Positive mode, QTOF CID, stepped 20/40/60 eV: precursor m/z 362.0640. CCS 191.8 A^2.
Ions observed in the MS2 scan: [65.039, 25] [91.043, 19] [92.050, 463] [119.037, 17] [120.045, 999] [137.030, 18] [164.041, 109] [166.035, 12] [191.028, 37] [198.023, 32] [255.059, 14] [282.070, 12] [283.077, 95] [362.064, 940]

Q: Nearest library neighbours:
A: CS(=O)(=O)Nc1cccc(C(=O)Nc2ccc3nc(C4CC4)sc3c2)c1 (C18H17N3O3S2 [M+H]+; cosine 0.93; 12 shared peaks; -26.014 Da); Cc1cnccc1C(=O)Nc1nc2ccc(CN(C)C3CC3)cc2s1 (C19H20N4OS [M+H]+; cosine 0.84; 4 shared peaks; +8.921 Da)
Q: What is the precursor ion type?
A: [M+H]+
Q: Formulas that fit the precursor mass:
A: C15H15Cl2F2N3O (+1.9 ppm), C8H17ClFN7O2S2 (+2.6 ppm), C16H15N3O3S2 (+3.4 ppm), C15H14F3NO4S (-7.9 ppm); 128 CHNOPSFCl formulas within 10 ppm
Q: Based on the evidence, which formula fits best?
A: C16H15N3O3S2
Q: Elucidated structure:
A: Cc1nc2ccc(NC(=O)c3cccc(NS(C)(=O)=O)c3)cc2s1
